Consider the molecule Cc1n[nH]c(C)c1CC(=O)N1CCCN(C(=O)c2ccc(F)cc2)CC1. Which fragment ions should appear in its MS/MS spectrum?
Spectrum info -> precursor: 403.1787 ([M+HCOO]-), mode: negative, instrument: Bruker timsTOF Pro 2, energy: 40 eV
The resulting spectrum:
SMALL: 135.0580 / 150.0312 / 164.0599 / 178.0987 [C9H12N3O-] / 203.1004 [C12H12FN2-] / 219.0966
MEDIUM: 107.0615 [C6H7N2-] / 138.0356 [C7H5FNO-] / 164.0518 [C9H7FNO-] / 193.0780 [C10H10FN2O-] / 194.0811
LARGE: 221.1091 [C12H14FN2O-] / 357.1734 [C19H22FN4O2-]
